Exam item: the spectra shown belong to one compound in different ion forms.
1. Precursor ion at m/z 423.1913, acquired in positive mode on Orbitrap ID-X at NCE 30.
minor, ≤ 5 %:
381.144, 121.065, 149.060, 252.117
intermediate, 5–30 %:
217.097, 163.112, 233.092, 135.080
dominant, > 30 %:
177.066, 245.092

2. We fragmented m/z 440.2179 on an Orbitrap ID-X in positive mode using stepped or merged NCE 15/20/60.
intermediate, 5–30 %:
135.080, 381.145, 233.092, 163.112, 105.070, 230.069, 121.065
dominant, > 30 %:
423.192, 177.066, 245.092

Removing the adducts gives 422.1840 from 423.1913 as [M+H]+, 422.1841 from 440.2179 as [M+NH4]+.
Formula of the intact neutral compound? C24H26N2O5. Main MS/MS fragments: from the [M+H]+ precursor, 245.092 C13H13N2O3+; 233.092 C12H13N2O3+; 217.097 C12H13N2O2+; 177.066 C9H9N2O2+; 163.112 C11H15O+. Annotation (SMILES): c1(OC)ccc(NC(=O)c2ccco2)cc1NC(=O)COc1cc(C)ccc1C(C)C. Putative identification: N-(3-{[(2-isopropyl-5-methylphenoxy)acetyl]amino}-4-methoxyphenyl)-2-furamide.
